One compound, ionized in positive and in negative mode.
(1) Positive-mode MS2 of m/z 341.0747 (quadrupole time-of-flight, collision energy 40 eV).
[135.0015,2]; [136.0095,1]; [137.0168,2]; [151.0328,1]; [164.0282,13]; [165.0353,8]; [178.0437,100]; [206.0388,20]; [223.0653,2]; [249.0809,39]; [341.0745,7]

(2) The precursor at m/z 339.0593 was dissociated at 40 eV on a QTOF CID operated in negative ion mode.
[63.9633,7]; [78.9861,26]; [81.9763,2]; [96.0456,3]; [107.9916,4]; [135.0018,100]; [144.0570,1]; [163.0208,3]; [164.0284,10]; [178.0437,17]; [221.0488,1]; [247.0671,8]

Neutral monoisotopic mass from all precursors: 340.0674 from 341.0747 as [M+H]+, 340.0666 from 339.0593 as [M-H]-.
formula: C13H16N4O3S2
fragments: from the [M+H]+ precursor, 249.0809 C11H13N4OS+; 206.0388 C9H8N3OS+; 178.0437 C8H8N3S+; 164.0282 C7H6N3S+
smiles: CN(CC(=O)NC1CCS(=O)(=O)C1)c1ncnc2ccsc12
